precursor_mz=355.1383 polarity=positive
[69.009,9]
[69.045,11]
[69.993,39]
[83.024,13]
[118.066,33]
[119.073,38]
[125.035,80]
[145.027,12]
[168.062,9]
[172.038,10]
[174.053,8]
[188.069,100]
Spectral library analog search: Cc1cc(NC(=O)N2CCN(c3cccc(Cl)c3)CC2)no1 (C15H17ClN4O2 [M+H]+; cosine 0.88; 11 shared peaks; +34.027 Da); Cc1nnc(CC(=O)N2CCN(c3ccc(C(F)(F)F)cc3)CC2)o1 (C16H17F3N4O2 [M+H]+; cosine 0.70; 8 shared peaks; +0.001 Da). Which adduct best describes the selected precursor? [M+H]+. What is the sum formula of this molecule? C16H17F3N4O2. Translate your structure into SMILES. Cc1cc(NC(=O)N2CCN(c3ccc(C(F)(F)F)cc3)CC2)no1. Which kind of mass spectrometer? Bruker timsTOF Pro 2. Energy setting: 60 eV. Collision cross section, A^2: 179.1.
